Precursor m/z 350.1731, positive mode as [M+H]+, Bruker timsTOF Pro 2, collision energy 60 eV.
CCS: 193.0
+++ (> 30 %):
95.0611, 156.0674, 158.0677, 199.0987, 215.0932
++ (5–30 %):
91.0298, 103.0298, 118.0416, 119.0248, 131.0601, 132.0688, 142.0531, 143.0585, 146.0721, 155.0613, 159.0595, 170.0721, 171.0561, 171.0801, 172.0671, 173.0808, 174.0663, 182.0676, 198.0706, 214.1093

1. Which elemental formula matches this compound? C18H19N7O
2. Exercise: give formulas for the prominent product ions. 214.1093 C11H12N5+, 170.0721 C10H8N3+, 156.0674 C10H8N2+, 155.0613 C10H7N2+, 146.0721 C8H8N3+, 118.0416 C6H4N3+, 95.0611 C5H7N2+, 91.0298 C5H3N2+
3. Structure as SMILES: Cc1cc(C)n(-c2ccc(-c3noc(CCc4cnn(C)c4)n3)cn2)n1
4. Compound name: 2-(3,5-dimethyl-1H-pyrazol-1-yl)-5-{5-[2-(1-methyl-1H-pyrazol-4-yl)ethyl]-1,2,4-oxadiazol-3-yl}pyridine
